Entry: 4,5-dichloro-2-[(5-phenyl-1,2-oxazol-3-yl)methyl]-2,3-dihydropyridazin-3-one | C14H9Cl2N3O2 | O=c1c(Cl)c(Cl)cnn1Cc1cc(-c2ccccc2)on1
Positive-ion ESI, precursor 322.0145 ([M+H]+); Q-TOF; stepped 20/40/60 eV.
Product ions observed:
# Tall
176.962,105.034
# Medium
294.020,149.951,322.015,77.039,106.946,154.017
